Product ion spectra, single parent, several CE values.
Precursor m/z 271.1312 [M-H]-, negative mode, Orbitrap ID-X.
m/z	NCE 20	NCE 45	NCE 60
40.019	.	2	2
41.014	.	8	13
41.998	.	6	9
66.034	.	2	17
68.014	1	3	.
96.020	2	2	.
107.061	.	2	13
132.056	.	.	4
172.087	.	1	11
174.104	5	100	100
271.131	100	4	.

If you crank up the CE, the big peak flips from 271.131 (C13H15N6O-) to 174.104 (C10H12N3-).
Formula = C13H16N6O
Smiles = O=c1[nH]nc(CNc2nc(C3CC3)nc3c2CCC3)[nH]1
